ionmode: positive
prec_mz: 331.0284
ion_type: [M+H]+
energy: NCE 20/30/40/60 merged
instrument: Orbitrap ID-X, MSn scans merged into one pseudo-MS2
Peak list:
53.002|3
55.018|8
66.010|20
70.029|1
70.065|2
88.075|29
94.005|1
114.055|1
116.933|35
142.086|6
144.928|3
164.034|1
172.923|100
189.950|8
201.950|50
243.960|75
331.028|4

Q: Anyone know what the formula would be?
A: C12H15BrN2O4
Q: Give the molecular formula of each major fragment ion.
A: 243.960 C8H7BrNO3+; 201.950 C6H5BrNO2+; 189.950 C5H5BrNO2+; 172.923 C5H2BrO2+; 116.933 C3H2Br+; 88.075 C4H10NO+; 66.010 C4H2O+; 55.018 C3H3O+
Q: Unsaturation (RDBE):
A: 6
Q: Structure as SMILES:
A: O=C(NCCC(=O)N1CCOCC1)c1ccc(Br)o1
Q: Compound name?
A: 5-bromo-N-[3-(morpholin-4-yl)-3-oxopropyl]furan-2-carboxamide
